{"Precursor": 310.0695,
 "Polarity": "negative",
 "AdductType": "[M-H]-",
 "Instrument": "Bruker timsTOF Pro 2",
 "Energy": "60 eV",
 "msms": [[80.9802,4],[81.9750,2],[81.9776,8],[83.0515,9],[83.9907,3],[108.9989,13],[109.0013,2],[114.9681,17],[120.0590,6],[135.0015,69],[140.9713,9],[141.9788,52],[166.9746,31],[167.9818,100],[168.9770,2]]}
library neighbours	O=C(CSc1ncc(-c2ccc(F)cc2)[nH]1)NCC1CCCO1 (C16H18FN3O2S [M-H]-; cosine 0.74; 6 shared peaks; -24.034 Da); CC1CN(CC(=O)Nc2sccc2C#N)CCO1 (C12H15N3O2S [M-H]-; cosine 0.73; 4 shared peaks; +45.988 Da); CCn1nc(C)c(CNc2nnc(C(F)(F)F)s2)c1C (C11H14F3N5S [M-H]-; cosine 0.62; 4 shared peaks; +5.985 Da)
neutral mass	311.0762
formula	C13H17N3O2S2
precursor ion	C13H16N3O2S2-
fragments	167.9818 C6H4N2S2-, 166.9746 C6H3N2S2-, 141.9788 C5H4NS2-, 140.9713 C5H3NS2-, 83.0515 C5H7O-
rdbe	7
groups	alcohol, urea, pyrrolidine, thiophene, thiazole
smiles	Cc1cc2sc(NC(=O)N3CCC(C(C)O)C3)nc2s1
